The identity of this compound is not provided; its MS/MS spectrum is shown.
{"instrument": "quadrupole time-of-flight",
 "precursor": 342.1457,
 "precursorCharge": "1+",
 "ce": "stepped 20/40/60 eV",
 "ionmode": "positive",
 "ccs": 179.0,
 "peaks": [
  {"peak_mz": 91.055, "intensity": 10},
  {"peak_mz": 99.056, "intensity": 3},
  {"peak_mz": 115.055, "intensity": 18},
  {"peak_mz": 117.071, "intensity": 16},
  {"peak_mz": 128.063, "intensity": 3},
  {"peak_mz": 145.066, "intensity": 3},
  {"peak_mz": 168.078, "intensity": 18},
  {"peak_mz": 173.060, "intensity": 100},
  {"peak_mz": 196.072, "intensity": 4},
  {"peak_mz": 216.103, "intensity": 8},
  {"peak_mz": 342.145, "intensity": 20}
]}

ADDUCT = [M+H]+
FORMULA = C18H19N3O4
GROUPS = amide; benzene ring; morpholine; furan
SMILES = Cc1nnc(C2CN(C(=O)c3oc4c(C)cccc4c3C)CCO2)o1
